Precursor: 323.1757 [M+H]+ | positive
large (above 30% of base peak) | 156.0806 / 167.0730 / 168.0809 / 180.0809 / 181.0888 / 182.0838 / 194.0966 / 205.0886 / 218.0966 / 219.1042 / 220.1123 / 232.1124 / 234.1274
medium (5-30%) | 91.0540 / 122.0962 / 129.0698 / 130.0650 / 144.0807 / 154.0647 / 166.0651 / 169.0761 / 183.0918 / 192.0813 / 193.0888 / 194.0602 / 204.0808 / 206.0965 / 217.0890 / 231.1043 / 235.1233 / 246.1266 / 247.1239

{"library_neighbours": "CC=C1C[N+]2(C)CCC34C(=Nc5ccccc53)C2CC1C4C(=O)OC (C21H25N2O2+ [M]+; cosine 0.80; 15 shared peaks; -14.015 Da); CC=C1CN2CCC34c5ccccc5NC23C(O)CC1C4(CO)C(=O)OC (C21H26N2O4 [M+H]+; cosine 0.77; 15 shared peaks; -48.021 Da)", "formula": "C20H22N2O2", "precursor_ion": "C20H23N2O2+", "fragments": "234.1274 C17H16N+, 220.1123 C16H14N+, 180.0809 C13H10N+, 167.0730 C12H9N+, 156.0806 C11H10N+", "np_class": "Alkaloids / Tryptophan alkaloids / Corynanthe type", "groups": "ester; methoxy; tertiary amine; benzene ring", "name": "Strictamine", "smiles": "C1(=CC)CN2CCC34C(=Nc5ccccc53)C2CC1C4C(=O)OC", "main_family": "Apocynaceae", "instrument": "Orbitrap ID-X", "collision_energy": "NCE 60%"}
